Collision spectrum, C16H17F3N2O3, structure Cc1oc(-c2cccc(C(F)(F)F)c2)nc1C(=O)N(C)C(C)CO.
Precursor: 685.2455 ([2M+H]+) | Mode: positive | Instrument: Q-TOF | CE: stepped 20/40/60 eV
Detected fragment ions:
strong (>30%): 343.126 [C16H18F3N2O3+]
medium (5-30%): 72.081 [C4H10N+] 73.047
